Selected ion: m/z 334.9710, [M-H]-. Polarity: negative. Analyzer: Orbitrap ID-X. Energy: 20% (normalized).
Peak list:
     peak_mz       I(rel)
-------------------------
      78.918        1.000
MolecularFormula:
C10H13BrN2O4S
Best-matching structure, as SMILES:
COC(=O)c1nc(NC(=O)OC(C)(C)C)sc1Br
